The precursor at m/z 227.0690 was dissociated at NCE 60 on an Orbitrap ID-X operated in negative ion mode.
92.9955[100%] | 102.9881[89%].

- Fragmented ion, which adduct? [M+Cl]-
- Possible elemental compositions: C8H16O5 (-0.9 ppm)
- What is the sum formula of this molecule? C8H16O5
- Ring/double-bond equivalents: 1
